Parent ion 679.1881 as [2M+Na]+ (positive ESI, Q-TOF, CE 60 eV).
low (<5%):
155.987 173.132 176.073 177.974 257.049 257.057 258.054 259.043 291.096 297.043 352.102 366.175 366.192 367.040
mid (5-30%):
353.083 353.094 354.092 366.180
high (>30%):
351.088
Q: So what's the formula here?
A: C15H18ClFN2O3
Q: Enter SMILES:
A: O=C(c1cnc(OCC2CC2)c(Cl)c1)N1CC(F)CC1CO
Q: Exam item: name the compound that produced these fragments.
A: [(2S,4S)-1-[5-chloro-6-(cyclopropylmethoxy)pyridine-3-carbonyl]-4-fluoropyrrolidin-2-yl]methanol
